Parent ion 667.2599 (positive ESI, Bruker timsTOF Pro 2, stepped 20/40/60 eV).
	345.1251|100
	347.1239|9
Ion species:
[2M+Na]+
Which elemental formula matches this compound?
C16H22N2O3S
